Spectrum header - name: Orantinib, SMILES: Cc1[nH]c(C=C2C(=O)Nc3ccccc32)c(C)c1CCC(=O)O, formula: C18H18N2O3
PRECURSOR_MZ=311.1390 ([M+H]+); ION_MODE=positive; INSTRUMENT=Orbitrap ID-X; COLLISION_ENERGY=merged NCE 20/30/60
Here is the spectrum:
BEGIN PEAKS
m/z = 182.0963 | abundance = 5
m/z = 221.1077 | abundance = 6 | assignment = C15H13N2+
m/z = 223.1232 | abundance = 7 | assignment = C15H15N2+
m/z = 236.0947 | abundance = 6 | assignment = C15H12N2O+
m/z = 237.1023 | abundance = 6 | assignment = C15H13N2O+
m/z = 251.1181 | abundance = 100 | assignment = C16H15N2O+
m/z = 311.1388 | abundance = 18 | assignment = C18H19N2O3+
END PEAKS
